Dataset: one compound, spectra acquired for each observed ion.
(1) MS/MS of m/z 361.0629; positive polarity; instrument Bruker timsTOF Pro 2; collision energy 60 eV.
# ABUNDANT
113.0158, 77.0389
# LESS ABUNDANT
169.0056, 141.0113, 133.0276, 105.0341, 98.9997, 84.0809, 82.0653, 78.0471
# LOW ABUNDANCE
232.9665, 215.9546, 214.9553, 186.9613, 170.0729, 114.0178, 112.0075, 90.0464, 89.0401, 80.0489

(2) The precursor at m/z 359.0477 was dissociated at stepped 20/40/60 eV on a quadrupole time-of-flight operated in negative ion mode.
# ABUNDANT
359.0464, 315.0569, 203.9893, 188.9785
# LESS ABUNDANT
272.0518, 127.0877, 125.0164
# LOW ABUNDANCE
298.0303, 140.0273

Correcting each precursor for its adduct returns 360.0556 from 361.0629 as [M+H]+; 360.0550 from 359.0477 as [M-H]-.
- Which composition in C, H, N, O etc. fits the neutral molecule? C14H17ClN2O5S
- What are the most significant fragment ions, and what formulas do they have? from the [M-H]- precursor, 315.0569 C13H16ClN2O3S-; 272.0518 C12H15ClNO2S-; 203.9893 C7H7ClNO2S-; 188.9785 C7H6ClO2S-; 125.0164 C7H6Cl-
- Can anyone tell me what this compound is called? 3-[(4-carbamoylpiperidin-1-yl)sulfonyl]-5-chloro-2-methylbenzoic acid
- Annotation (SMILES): Cc1c(C(=O)O)cc(Cl)cc1S(=O)(=O)N1CCC(C(N)=O)CC1
